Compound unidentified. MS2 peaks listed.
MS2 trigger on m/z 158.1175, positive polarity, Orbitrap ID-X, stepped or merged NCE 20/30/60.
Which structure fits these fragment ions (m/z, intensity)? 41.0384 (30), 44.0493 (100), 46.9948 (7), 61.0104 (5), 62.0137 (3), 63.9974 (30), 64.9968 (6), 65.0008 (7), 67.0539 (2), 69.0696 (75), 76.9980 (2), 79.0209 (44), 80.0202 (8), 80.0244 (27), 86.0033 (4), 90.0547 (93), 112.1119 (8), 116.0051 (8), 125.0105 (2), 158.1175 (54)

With [M+H]+ as the ion type, we get M = 158.1175 - 1.0073 = 157.1102.
Formula: C8H15NO2 | error -0.4 ppm | RDBE 2 | only hit within 5 ppm
Sub-formulas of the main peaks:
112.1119 C7H14N+, loss of formic acid (or H2O + CO) (CH2O2)
90.0547 C3H8NO2+, loss of C5H8
69.0696 C5H9+, loss of C3H7NO2
44.0493 C2H6N+, loss of C6H10O2
41.0384 C3H5+, loss of C5H11NO2
These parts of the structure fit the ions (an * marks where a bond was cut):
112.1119 *C(C)NC1CCCC1
90.0547 *NC(C)C(=O)O
69.0696 *C1CCCC1
Solution: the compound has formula C8H15NO2 and SMILES C1(NC(C)C(=O)O)CCCC1.
